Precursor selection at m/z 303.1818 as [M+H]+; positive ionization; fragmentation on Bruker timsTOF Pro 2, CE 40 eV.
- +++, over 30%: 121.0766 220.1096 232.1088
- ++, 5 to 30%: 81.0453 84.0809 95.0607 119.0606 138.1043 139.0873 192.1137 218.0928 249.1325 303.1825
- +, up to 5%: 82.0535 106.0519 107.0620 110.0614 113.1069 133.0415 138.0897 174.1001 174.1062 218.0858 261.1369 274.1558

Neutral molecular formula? C16H22N4O2. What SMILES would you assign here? O=C(NC1CCc2nccn2C1)C1CC(=O)N(CC2CC2)C1.
